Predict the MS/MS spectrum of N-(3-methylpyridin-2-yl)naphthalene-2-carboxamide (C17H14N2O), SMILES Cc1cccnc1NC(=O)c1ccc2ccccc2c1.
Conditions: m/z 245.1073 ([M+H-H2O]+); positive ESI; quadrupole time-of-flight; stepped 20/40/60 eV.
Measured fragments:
strong, above 30% of base peak: 92.049 [C6H6N+] / 245.108 [C17H13N2+]
medium, 5-30%: 91.055 / 93.047
weak, below 5%: 65.037 / 90.033 [C6H4N+]
CCS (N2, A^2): 155.4
